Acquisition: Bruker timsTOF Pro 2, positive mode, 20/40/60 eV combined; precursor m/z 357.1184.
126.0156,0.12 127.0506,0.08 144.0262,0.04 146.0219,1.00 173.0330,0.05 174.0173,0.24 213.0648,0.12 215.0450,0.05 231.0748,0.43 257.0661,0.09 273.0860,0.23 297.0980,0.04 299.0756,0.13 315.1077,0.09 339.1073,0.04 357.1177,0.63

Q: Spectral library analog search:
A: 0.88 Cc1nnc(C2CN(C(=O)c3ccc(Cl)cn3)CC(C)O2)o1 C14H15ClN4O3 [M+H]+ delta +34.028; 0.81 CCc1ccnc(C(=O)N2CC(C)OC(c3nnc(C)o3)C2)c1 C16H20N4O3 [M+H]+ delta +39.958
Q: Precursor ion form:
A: [M+H]+
Q: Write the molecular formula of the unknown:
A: C15H15F3N4O3
Q: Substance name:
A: (2R,6R)-2-methyl-6-(5-methyl-1,3,4-oxadiazol-2-yl)-4-[6-(trifluoromethyl)pyridine-2-carbonyl]morpholine
Q: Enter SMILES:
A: Cc1nnc(C2CN(C(=O)c3cccc(C(F)(F)F)n3)CC(C)O2)o1
